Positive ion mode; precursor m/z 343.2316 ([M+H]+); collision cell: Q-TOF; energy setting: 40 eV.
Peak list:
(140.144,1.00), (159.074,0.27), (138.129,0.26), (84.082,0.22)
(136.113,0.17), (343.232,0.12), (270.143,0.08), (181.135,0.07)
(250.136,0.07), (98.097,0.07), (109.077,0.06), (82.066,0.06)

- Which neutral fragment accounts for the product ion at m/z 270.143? C4H11N
- Which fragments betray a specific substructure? 84.082 = tetrahydropyridinium (piperidine type)
- Identify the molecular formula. C17H28F2N4O
- how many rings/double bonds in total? 5
- Please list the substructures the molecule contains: amide; tertiary amine; piperidine; pyrazole
- What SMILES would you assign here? Cc1nn(C(F)F)c(C)c1CC(=O)NC1CCN(CC(C)C)CC1
